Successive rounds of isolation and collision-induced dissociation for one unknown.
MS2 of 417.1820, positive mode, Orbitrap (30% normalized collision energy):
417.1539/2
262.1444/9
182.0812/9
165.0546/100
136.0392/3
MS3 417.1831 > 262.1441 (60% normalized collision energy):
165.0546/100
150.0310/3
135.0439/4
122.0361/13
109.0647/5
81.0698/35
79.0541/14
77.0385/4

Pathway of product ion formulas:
C22H26FN2O5+ -(C7H6FNO2)-> C15H20NO3+
Adduct: [M+H]+
Formula: C22H25FN2O5
Smiles: COc1ccc(C(=O)NC2CCCC(OC(=O)Nc3ccc(F)cc3)C2)c(OC)c1
